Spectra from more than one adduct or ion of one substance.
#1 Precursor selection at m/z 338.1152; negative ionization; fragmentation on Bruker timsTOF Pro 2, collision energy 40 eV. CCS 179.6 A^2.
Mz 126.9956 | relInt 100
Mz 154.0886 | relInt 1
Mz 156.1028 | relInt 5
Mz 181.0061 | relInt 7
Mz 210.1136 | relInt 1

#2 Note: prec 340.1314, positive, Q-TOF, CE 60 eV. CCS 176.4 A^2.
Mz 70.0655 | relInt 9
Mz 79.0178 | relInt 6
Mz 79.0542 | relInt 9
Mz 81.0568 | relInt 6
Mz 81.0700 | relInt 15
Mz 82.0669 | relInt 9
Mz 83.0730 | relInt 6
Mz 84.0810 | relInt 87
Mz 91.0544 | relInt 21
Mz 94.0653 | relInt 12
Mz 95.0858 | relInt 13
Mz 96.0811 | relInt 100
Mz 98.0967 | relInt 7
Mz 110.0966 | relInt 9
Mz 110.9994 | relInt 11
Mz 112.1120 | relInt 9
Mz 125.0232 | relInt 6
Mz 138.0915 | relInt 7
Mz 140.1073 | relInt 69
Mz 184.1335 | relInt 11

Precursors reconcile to 339.1225 from 338.1152 as [M-H]-, 339.1241 from 340.1314 as [M+H]+.
{"formula": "C17H22ClNO4", "fragments": "from the [M+H]+ precursor, 140.1073 C8H14NO+; 96.0811 C6H10N+; 91.0544 C7H7+; 84.0810 C5H10N+; 81.0700 C6H9+", "smiles": "CC(Oc1ccccc1Cl)C(=O)N1CCCC(CCC(=O)O)C1"}
